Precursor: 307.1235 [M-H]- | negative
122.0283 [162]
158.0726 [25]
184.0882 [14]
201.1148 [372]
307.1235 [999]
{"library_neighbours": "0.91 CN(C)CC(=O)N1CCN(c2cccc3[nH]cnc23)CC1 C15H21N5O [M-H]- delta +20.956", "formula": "C14H20N4O2S", "fragments": "201.1148 C11H13N4-; 122.0283 C3H8NO2S-", "groups": "sulfonamide, benzene ring, piperazine, imidazole", "smiles": "n1c(N2CCN(S(=O)(=O)CCC)CC2)[nH]c2ccccc12", "instrument": "Orbitrap ID-X", "collision_energy": "NCE 20%"}
